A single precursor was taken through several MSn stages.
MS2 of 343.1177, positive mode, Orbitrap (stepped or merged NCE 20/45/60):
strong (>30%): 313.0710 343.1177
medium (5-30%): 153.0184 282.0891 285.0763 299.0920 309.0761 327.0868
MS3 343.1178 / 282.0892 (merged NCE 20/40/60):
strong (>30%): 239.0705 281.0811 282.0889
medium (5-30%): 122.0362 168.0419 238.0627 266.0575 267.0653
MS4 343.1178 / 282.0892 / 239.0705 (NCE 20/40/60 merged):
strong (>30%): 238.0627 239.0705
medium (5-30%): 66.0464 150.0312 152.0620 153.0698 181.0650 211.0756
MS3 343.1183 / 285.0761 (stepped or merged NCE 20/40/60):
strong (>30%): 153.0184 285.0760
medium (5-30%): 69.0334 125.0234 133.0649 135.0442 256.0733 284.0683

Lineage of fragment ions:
C19H19O6+, minus C2H5O2 gives C17H14O4+, minus C2H3O gives C15H11O3+
C19H19O6+, minus C3H6O gives C16H13O5+
- Adduct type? [M+H]+
- Give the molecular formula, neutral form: C19H18O6
- What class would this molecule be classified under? Flavonoids / O-methylated flavonoids
- Which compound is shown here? Scutellarein tetramethyl ether
- Suggested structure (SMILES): COc1ccc(-c2cc(=O)c3c(OC)c(OC)c(OC)cc3o2)cc1
- Family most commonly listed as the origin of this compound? Lamiaceae
